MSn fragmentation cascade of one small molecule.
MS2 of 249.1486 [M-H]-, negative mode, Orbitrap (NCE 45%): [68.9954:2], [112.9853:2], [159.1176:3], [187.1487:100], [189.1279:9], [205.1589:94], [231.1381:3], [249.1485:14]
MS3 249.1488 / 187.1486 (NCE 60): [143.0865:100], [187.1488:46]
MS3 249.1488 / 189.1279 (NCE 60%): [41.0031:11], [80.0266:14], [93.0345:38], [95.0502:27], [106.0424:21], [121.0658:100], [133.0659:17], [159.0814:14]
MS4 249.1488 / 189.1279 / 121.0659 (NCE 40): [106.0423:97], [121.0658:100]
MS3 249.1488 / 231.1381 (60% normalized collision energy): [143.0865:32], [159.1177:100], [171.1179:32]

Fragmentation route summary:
C15H21O3-, minus CH2O3 gives C14H19-
C15H21O3-, minus C2H4O2 gives C13H17O-, minus C5H8 gives C8H9O-
C15H21O3-, minus H2O gives C15H19O2-
Formula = C15H22O3
Class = Prenol lipids / Sesquiterpenoids
Smiles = CC1CCC2C(C(=O)O)=CC3(O)CC(C)(C)CC123
